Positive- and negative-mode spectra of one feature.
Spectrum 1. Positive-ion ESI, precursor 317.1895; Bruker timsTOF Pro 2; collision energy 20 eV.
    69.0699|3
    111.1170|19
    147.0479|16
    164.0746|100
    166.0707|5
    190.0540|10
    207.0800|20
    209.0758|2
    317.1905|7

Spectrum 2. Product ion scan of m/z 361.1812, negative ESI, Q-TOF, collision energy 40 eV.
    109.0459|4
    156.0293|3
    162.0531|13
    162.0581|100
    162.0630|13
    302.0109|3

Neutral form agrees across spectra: 316.1822 from 317.1895 as [M+H]+, 316.1830 from 361.1812 as [M+HCOO]-.
Chemical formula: C15H28N2O3S. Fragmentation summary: from the [M+HCOO]- precursor, 162.0581 C6H12NO2S-. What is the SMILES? CC(C)(NC(=O)NCC1CCS(=O)(=O)CC1)C1CCCC1.
